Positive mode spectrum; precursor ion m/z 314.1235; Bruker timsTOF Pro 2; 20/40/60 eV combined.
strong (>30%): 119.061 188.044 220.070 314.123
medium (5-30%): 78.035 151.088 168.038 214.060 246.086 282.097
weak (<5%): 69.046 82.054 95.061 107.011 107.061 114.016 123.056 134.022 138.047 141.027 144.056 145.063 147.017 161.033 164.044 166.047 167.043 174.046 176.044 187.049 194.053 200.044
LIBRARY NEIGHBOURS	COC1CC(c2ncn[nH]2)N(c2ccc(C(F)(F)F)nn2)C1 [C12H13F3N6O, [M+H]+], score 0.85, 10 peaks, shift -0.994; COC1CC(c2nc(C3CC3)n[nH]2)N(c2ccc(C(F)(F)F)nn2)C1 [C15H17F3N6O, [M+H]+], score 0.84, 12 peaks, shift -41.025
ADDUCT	[M+H]+
FORMULA	C13H14F3N5O
SMILES	COC1CC(c2ncc[nH]2)N(c2ccc(C(F)(F)F)nn2)C1
NAME	3-[(2S,4R)-2-(1H-imidazol-2-yl)-4-methoxypyrrolidin-1-yl]-6-(trifluoromethyl)pyridazine
